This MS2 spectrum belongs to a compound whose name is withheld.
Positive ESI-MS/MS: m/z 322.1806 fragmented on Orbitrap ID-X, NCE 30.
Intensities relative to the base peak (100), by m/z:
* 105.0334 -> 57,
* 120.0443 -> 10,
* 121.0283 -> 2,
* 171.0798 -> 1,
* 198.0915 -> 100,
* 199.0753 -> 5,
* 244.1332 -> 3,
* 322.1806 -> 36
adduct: [M+H]+
formula: C21H23NO2
smiles: O=C(CCC1CCCC1)Nc1ccc(C(=O)c2ccccc2)cc1
